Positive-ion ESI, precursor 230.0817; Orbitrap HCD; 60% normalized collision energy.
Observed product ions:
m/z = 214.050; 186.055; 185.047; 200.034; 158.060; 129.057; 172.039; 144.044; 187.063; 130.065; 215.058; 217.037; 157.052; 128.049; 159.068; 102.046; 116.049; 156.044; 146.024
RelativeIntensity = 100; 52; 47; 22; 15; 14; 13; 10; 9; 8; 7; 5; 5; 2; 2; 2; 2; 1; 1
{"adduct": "[M+H]+", "neutral_mass": "229.0739", "formula": "C13H11NO3", "class": "Quinolines and derivatives / Furanoquinolines", "name": "Pteleine", "smiles": "c1cc2c(OC)c3cc(OC)ccc3nc2o1"}
